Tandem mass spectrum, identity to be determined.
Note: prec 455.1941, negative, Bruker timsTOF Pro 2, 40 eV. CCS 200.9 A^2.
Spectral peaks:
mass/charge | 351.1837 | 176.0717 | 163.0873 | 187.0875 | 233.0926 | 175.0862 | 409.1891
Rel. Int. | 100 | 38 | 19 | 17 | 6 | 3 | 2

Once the [M+HCOO]- adduct is accounted for, M = 455.1941 - 44.9982 = 410.1959 Da.
Formula: C22H26N4O4, +1.2 ppm, RDBE 12 (one of 103 candidates at 10 ppm).
Fragment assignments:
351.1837 C20H23N4O2-, loss of C3H4O4
233.0926 C12H13N2O3-, loss of C11H14N2O3
187.0875 C11H11N2O-, loss of C12H16N2O5
176.0717 C10H10NO2-, loss of C13H17N3O4
163.0873 C9H11N2O-, loss of C14H16N2O5
Answer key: N-{[6-(morpholin-4-yl)pyridin-3-yl]methyl}-2-[3-(2-oxopyrrolidin-1-yl)phenoxy]acetamide (C22H26N4O4); SMILES O=C(COc1cccc(N2CCCC2=O)c1)NCc1ccc(N2CCOCC2)nc1
